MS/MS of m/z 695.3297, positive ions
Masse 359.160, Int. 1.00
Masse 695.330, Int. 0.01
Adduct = [2M+Na]+
Neutral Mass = 336.1699
Formula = C18H20N6O
Precursor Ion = C36H40N12NaO2+
Instrument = Bruker timsTOF Pro 2
Collision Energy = 20 eV
Ccs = 258.8
